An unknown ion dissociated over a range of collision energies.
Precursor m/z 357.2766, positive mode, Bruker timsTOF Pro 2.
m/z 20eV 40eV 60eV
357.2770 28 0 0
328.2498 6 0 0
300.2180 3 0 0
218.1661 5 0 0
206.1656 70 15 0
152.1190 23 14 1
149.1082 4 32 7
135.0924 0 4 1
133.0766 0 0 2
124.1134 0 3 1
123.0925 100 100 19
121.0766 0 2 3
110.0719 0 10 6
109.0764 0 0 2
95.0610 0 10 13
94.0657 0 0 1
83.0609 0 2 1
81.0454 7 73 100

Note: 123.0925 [C7H11N2+] is the top peak at low CE, replaced by 81.0454 [C4H5N2+] once the energy is high.
Adduct: [M+H]+
Fragments: 206.1656 C12H20N3+; 152.1190 C8H14N3+; 149.1082 C9H13N2+; 123.0925 C7H11N2+; 110.0719 C5H8N3+; 95.0610 C5H7N2+; 81.0454 C4H5N2+
Formula: C20H32N6
Smiles: CC(C)n1cc(CNCC2CCCN(C3CC3)C2c2ccnn2C)cn1
